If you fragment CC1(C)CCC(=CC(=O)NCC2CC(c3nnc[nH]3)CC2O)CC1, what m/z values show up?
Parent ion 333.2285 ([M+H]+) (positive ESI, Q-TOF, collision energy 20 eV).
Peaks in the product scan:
m/z  int  assignment
136.0875  2  C7H10N3+
148.0872  11  C8H10N3+
151.1122  100  C10H15O+
165.1137  16  C8H13N4+
183.1243  15  C8H15N4O+
315.2181  28  C18H27N4O+
333.2288  36  C18H29N4O2+
Collision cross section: 190.1
